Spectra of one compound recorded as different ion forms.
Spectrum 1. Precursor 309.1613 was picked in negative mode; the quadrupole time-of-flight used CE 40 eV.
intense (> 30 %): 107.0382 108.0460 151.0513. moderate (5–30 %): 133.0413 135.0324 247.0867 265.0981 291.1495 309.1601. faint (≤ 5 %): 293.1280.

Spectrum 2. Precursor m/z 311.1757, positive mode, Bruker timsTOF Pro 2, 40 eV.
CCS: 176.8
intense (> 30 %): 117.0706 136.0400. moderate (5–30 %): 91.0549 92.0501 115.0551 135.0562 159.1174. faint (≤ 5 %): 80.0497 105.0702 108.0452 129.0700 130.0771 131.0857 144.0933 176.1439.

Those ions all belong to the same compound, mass 310.1686 from 309.1613 as [M-H]-, 310.1684 from 311.1757 as [M+H]+.
Which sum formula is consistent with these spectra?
C19H22N2O2
Peak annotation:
from the [M+H]+ precursor, 159.1174 C12H15+; 136.0400 C7H6NO2+; 117.0706 C9H9+; 115.0551 C9H7+; 92.0501 C6H6N+
Tentative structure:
CCCC1c2ccccc2CCN1C(=O)c1c[nH]c(C)cc1=O
